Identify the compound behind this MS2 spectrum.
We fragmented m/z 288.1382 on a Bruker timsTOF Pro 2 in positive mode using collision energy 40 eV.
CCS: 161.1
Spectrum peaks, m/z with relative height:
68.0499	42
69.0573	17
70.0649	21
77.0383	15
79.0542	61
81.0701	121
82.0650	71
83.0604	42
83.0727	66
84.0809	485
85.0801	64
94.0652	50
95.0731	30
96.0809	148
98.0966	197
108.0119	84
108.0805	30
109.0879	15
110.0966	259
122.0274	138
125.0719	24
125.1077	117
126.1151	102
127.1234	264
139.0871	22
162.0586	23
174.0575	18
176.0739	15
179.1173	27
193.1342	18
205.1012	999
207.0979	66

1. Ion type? [M+H]+
2. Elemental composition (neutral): C12H21N3O3S
3. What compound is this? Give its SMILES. N1(Cc2cc(C)on2)CCCCC1CNS(C)(=O)=O
4. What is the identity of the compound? N-({1-[(5-methyl-1,2-oxazol-3-yl)methyl]piperidin-2-yl}methyl)methanesulfonamide
